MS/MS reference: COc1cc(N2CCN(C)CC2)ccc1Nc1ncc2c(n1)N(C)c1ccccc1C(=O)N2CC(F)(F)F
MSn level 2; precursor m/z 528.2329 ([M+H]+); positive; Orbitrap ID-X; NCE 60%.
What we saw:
mz	Int.	label
70.065	100.0	C4H8N+
191.118	54.8	C11H15N2O+
58.065	53.3	C3H8N+
71.073	42.3	C4H9N+
162.091	36.0	C10H12NO+
399.194	26.0
282.086	20.5
149.083	19.6
134.060	18.2	C8H8NO+
136.076	17.3	C8H10NO+
72.081	14.8	C4H10N+
56.049	14.8	C3H6N+
